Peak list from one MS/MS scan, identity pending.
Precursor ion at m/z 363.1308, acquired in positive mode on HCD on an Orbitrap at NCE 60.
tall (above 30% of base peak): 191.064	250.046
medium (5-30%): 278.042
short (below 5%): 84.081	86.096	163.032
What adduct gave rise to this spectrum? [M+H]+
What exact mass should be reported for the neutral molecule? 362.1235
Which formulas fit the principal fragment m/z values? 278.042 C12H12N3OS2+, 250.046 C11H12N3S2+, 191.064 C10H11N2S+
Which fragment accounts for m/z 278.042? C12H12N3OS2+
What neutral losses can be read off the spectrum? C5H11N (piperidine) to 278.042
From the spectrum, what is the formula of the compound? C17H22N4OS2
Degree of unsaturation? 9
Predicted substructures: amide, aniline nitrogen, thioether, piperidine, thiophene, pyrimidine
Deduced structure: Nc1nc(SCC(=O)N2CCCCC2)nc2sc3c(c12)CCCC3
Which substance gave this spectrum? 2-[(4-amino-5,6,7,8-tetrahydro-[1]benzothiolo[2,3-d]pyrimidin-2-yl)sulfanyl]-1-piperidin-1-ylethanone
